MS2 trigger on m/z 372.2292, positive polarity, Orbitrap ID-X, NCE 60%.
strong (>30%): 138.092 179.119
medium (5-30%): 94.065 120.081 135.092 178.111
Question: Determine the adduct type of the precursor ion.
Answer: [M+H]+
Question: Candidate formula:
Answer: C21H29N3O3
Question: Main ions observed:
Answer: 179.119 C10H15N2O+; 138.092 C8H12NO+; 135.092 C8H11N2+; 120.081 C8H10N+; 94.065 C6H8N+
Question: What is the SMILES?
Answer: Cc1nc2c(n1CCO)CCC(NC(=O)Cc1cccc(OC(C)C)c1)C2
